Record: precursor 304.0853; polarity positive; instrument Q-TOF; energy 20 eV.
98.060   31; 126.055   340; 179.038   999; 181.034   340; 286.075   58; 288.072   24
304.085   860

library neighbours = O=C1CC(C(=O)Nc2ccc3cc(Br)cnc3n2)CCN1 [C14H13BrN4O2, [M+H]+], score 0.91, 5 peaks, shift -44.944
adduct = [M+H]+
formula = C15H14ClN3O2
precursor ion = C15H15ClN3O2+
fragments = 286.075 C15H13ClN3O+, 179.038 C9H8ClN2+, 126.055 C6H8NO2+, 98.060 C5H8NO+
neutral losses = H2O (water) to 286.075
smiles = N(C(=O)C1CCNC(=O)C1)c1ccc2cccc(Cl)c2n1
